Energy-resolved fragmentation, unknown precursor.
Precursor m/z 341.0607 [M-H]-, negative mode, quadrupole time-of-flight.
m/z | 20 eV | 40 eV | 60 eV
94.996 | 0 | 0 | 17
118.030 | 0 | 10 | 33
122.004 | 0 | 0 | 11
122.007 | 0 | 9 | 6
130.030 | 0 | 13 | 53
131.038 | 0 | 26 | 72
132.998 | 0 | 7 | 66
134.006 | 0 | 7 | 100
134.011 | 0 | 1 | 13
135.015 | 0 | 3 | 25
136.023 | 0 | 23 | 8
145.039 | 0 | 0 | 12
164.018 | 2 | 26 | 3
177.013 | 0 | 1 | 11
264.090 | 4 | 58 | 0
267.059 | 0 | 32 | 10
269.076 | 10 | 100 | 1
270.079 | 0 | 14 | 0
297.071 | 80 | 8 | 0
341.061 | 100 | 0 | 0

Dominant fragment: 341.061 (C17H13N2O4S-) at low energy, 134.006 (C7H4NS-) at high energy.
fragments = 297.071 C16H13N2O2S-; 269.076 C15H13N2OS-; 267.059 C15H11N2OS-; 264.090 C16H12N2O2-; 164.018 C8H6NOS-; 145.039 C8H5N2O-; 136.023 C7H6NS-; 135.015 C7H5NS-
formula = C17H14N2O4S
smiles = O=C(NCc1cccc(C(=O)O)c1)c1ccc2c(c1)NC(=O)CS2
